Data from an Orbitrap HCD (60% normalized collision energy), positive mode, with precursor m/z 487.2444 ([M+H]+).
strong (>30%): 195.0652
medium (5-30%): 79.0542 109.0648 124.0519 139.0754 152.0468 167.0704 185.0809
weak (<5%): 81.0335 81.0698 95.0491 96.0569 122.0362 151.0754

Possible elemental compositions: C19H40ClN4O6P (-0.6 ppm), C26H34N2O7 (+1.1 ppm), C19H32ClFN10O2 (-2.3 ppm), C21H36Cl2N8O (-3.7 ppm); 101 CHNOPSFCl formulas within 5 ppm
Give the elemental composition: C26H34N2O7
Note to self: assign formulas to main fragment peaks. 195.0652 C10H11O4+, 152.0468 C8H8O3+, 139.0754 C8H11O2+
Please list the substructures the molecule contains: amide, methoxy, benzene ring, piperidine
Which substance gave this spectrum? N-[(3,5-DIMETHOXYPHENYL)METHYL]-4-METHYL-1-(3,4,5-TRIMETHOXYBENZOYL)PIPERIDINE-4-CARBOXAMIDE
Give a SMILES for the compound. C1CN(C(=O)c2cc(OC)c(OC)c(OC)c2)CCC1(C)C(=O)NCc1cc(OC)cc(OC)c1
